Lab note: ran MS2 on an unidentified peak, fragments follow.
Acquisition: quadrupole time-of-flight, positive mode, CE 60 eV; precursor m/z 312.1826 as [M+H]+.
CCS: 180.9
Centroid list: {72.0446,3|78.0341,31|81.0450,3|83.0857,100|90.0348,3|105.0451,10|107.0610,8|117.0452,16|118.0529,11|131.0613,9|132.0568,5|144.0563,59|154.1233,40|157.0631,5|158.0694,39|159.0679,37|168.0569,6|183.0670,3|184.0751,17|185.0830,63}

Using [M+H]+, the arithmetic 312.1826 - 1.0073 gives 311.1753 Da for M.
Entry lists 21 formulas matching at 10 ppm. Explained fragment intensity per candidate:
C14H22FN5O2 -1.4 ppm, 59%
C17H21N5O +2.3 ppm, 91%
C15H26N3O2P -3.0 ppm, 59%
Fragment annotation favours C17H21N5O, with a +2.3 ppm error and RDBE of 10.
Main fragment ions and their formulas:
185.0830 C10H9N4+, loss of C7H13NO
159.0679 C8H7N4+, loss of C9H15NO
154.1233 C9H16NO+, loss of C8H6N4
144.0563 C8H6N3+, loss of C9H16N2O
117.0452 C7H5N2+, loss of C10H17N3O
83.0857 C6H11+, loss of C11H11N5O
78.0341 C5H4N+, loss of C12H18N4O
Final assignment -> N-[2-({3-cyanoimidazo[1,2-a]pyridin-2-yl}amino)ethyl]cyclohexanecarboxamide, C17H21N5O, N#Cc1c(NCCNC(=O)C2CCCCC2)nc2ccccn12
